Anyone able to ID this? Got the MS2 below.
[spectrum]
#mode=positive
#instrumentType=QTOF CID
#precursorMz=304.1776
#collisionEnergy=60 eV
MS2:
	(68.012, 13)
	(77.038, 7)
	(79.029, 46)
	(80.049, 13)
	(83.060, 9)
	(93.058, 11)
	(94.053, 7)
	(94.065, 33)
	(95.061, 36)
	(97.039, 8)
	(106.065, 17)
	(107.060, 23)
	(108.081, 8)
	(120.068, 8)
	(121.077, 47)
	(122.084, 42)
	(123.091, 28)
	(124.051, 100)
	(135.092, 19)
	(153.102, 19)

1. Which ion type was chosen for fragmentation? [M+H]+
2. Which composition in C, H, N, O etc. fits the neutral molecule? C15H21N5O2
3. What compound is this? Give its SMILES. O(CC)c1cc(NCC2CCOC2c2ccnn2C)ncn1
